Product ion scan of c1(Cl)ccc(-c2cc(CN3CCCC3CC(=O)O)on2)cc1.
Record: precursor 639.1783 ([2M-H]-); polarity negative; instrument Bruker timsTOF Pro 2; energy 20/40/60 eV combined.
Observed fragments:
319.0850; 1000 [C16H16ClN2O3-] / 138.0931; 134 / 128.0711; 110 [C6H10NO2-].
Collision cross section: 256.9
